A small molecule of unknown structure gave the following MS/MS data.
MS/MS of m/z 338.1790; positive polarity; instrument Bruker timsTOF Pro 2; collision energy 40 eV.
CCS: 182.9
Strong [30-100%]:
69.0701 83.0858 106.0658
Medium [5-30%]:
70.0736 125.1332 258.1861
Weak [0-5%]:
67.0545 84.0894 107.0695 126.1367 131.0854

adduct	[M+H]+
neutral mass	337.1712
precursor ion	C18H28NO3S+
fragments	106.0658 C7H8N+, 83.0858 C6H11+, 69.0701 C5H9+
formula	C18H27NO3S
rdbe	6
groups	amide; sulfone; benzene ring
smiles	CC1CC(C(=O)Nc2ccccc2CS(C)(=O)=O)CC(C)(C)C1
